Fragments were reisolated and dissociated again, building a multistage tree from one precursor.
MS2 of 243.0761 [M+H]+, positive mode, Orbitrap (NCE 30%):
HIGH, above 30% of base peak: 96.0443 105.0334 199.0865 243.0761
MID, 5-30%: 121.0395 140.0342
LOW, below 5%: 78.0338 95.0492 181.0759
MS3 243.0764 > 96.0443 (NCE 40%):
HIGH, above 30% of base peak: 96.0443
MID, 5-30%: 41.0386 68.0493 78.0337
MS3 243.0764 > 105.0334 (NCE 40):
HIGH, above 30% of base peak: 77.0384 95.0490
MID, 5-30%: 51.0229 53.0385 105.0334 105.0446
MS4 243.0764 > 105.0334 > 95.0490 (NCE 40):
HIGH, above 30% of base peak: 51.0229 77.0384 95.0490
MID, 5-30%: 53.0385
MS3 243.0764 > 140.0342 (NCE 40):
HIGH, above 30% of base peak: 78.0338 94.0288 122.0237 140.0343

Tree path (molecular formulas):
C13H11N2O3+ -(C8H5NO2)-> C5H6NO+
C13H11N2O3+ -(C6H6N2O2)-> C7H5O+
Formula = C13H10N2O3
Smiles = O=C(Nc1cnccc1C(=O)O)c1ccccc1
Name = 3-benzamidopyridine-4-carboxylic acid
